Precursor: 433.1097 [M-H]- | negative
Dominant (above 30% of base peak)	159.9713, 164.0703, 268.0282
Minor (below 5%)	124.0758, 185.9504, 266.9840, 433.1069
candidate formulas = C22H24Cl2N2O3 (+1.3 ppm), C15H17F3N6O6 (+1.9 ppm), C12H25Cl2FN8O2S (-2.9 ppm), C13H22N8O5S2 (+3.5 ppm), C16H26Cl2F2N2O5 (-3.9 ppm); 141 CHNOPSFCl formulas within 5 ppm
formula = C22H24Cl2N2O3
name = N-(3,4-dichlorophenyl)-4-(1,3-dioxooctahydro-2H-4,7-methanoisoindol-2-yl)cyclohexanecarboxamide
smiles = O=C(Nc1ccc(Cl)c(Cl)c1)C1CCC(N2C(=O)C3C4CCC(C4)C3C2=O)CC1
instrument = Orbitrap ID-X
collision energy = 60% (normalized)
